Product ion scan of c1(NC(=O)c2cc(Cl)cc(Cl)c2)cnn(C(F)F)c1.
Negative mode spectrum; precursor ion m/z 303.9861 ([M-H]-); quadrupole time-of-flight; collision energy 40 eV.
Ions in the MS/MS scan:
+ up to 5%	65.0139 [C3HN2-] / 65.9982 / 111.0004 [C6H4Cl-] / 138.0122 / 144.9604 [C6H3Cl2-] / 169.9555 [C7H2Cl2N-] / 208.9691 / 211.9677
++ 5 to 30%	90.0100 [C4N3-] / 108.0202 [C4H2N3O-]
+++ over 30%	92.0259 [C4H2N3-] / 236.9644 [C10H3Cl2N2O-]
CCS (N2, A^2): 161.3
